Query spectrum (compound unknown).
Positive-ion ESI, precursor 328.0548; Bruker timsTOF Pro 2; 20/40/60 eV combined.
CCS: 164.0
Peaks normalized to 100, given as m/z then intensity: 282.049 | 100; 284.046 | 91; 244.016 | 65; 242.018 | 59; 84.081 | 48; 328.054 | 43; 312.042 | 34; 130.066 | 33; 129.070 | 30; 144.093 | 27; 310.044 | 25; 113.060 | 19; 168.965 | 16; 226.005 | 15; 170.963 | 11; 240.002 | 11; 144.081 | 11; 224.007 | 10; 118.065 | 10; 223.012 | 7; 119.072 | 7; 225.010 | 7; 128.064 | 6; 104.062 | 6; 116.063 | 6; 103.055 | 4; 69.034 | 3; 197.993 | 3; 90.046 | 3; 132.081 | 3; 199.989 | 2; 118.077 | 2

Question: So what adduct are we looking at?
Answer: [M+H]+
Question: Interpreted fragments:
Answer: 310.044 C14H17BrNO2+; 282.049 C13H17BrNO+; 242.018 C10H13BrNO+; 168.965 C7H6Br+; 130.066 C9H8N+; 129.070 C10H9+; 113.060 C6H9O2+; 84.081 C5H10N+
Question: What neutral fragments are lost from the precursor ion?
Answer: H2O (water) to 310.044
Question: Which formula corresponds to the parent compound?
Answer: C14H18BrNO3
Question: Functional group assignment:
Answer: amide, alcohol, benzene ring, morpholine, aryl bromide
Question: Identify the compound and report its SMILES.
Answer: CC(C)(O)C(=O)N1CCOC(c2ccccc2Br)C1
